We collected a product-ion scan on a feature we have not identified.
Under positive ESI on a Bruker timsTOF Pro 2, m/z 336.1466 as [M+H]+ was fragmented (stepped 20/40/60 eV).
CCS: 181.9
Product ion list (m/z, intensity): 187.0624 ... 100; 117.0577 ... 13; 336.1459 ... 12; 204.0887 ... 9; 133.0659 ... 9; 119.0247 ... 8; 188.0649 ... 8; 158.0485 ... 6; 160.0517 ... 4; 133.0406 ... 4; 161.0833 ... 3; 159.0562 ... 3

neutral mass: 335.1382
fragments: 204.0887 C9H10N5O+, 187.0624 C9H7N4O+, 133.0659 C9H9O+, 119.0247 C6H3N2O+, 117.0577 C8H7N+
formula: C18H17N5O2
rdbe: 13
groups: alcohol; urea; benzene ring; pyridine; pyrazole
smiles: O=C(Nc1ccc(-n2cccn2)nc1)NC1c2ccccc2CC1O
